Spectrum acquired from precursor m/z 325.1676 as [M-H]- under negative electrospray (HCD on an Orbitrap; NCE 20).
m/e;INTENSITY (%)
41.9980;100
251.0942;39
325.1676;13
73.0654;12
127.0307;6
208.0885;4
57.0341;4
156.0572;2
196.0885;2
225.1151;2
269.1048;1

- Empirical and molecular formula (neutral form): C15H23FN4O3
- Main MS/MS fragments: 73.0654 C4H9O-, 57.0341 C3H5O-, 41.9980 CNO-
- What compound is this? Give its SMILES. c1(N(C)CC2CN(C(=O)OC(C)(C)C)C2)nc(C)c(F)c(=O)[nH]1
